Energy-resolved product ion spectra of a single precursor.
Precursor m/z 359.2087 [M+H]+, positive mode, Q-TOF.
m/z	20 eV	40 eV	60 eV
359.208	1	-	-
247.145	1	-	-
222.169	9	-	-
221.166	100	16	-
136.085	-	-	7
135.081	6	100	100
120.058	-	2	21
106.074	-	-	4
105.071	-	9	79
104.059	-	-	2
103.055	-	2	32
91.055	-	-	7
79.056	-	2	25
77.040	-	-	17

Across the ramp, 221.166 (C13H21N2O+) is the base peak at the low end and 135.081 (C9H11O+) at the high end.
What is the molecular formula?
C19H26N4O3
Assigned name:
4-[2-(4-methoxyphenyl)ethyl]-N-[(5-methyl-1,2-oxazol-3-yl)methyl]piperazine-1-carboxamide
In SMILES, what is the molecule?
COc1ccc(CCN2CCN(C(=O)NCc3cc(C)on3)CC2)cc1
